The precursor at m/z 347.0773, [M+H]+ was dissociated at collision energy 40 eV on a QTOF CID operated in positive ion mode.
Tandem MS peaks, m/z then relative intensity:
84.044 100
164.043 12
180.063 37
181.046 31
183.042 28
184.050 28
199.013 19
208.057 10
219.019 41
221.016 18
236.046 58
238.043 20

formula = C15H14ClF3N2O2
smiles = O=C1CCC(C(=O)NC2(c3cc(C(F)(F)F)ccc3Cl)CC2)N1
